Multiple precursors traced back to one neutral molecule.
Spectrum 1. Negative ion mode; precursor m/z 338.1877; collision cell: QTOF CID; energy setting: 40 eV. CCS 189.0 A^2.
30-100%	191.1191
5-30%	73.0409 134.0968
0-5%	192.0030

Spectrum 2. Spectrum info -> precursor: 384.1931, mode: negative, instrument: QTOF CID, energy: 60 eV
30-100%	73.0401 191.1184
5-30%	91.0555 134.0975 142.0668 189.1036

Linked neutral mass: 339.1950 from 338.1877 as [M-H]-; 339.1949 from 384.1931 as [M+HCOO]-
{"formula": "C20H25N3O2", "fragments": "from the [M-H]- precursor, 191.1191 C11H15N2O-; 134.0968 C9H12N-; 73.0409 C2H5N2O-", "smiles": "C(CNC(=O)CNC(=O)NCc1ccc(C)cc1)Cc1ccccc1"}
